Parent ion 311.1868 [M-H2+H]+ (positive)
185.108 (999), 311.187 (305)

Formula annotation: C18H24N4O
Please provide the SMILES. Cc1cc(C)n(-c2ccc(CN3CCC(CC(N)=O)C3)cc2)n1
Instrument: Bruker timsTOF Pro 2
CE: 20 eV
CCS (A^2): 167.9
